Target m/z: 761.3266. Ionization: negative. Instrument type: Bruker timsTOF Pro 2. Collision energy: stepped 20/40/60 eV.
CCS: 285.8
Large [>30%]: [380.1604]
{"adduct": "[2M-H]-", "formula": "C19H22F3N3O2"}
